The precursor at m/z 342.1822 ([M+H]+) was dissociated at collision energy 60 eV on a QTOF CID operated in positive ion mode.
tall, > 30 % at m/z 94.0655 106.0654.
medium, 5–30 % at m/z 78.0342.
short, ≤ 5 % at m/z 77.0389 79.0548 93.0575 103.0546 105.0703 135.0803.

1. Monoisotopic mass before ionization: 341.1739
2. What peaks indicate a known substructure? 77.0389 = phenyl
3. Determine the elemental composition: C19H23N3O3
4. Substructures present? methoxy; urea; benzene ring; pyridine
5. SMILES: COc1cccc2c1OCC(NC(=O)N(C)CCc1ccccn1)C2
